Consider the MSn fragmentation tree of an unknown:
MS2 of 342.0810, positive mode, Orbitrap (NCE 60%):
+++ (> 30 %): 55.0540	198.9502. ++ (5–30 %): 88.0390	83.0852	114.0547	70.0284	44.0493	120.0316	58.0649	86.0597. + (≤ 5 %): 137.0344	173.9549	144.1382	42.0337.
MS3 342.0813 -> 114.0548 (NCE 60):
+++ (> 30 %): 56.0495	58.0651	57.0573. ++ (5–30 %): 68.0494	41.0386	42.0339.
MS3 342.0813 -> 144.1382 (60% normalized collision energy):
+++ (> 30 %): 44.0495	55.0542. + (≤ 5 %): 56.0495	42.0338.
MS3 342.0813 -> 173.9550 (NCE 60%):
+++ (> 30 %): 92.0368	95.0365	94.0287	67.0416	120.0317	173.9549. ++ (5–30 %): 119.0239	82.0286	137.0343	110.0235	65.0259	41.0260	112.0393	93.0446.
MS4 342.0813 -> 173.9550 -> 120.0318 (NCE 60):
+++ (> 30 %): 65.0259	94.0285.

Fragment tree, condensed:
C14H21BrN3O2+ -(C9H13BrN2)-> C5H8NO2+
C14H21BrN3O2+ -(C6H3BrN2O)-> C8H18NO+
Precursor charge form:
[M+H]+
Formula:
C14H20BrN3O2
Translate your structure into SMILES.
CC(C)CC1COCCN1C(=O)Nc1ccncc1Br
